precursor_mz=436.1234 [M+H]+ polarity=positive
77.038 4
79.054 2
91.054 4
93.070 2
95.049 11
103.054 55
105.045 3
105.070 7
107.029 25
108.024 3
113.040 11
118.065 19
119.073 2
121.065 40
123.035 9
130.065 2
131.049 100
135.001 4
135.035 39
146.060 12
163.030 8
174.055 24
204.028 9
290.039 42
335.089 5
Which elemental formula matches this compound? C22H18FN5O2S. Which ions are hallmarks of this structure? 91.054 = benzyl/tropylium; 77.038 = phenyl. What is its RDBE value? 16. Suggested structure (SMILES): NC(=O)c1cccc(CCNC(=O)c2nc(-c3cccs3)n(-c3cccc(F)c3)n2)c1. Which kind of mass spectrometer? Orbitrap ID-X. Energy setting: NCE 60%.
